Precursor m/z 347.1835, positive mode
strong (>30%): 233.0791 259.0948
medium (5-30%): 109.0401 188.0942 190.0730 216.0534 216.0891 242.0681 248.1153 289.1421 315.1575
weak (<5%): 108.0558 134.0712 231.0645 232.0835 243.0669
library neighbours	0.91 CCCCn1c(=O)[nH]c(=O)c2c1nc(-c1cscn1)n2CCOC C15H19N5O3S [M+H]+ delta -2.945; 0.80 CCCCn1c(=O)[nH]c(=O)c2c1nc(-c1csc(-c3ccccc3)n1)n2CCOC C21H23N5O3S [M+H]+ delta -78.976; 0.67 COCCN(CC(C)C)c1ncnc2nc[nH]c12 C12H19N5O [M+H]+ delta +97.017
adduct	[M+H]+
candidate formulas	C16H22N6O3 (+2.6 ppm), C15H27ClN4O3 (-2.7 ppm), C14H19FN10 (-4.6 ppm), C11H23ClN10O (+5.0 ppm), C15H26N2O7 (+6.4 ppm); 49 CHNOPSFCl formulas within 10 ppm
formula	C16H22N6O3
precursor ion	C16H23N6O3+
fragments	259.0948 C11H11N6O2+; 242.0681 C11H8N5O2+; 233.0791 C9H9N6O2+
groups	methoxy, imidazole, pyrazole, pyrimidine
smiles	c1(=O)[nH]c(=O)c2c(nc(-c3ccnn3C)n2CCOC)n1CCCC
instrument	Bruker timsTOF Pro 2
collision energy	40 eV
ccs	187.3
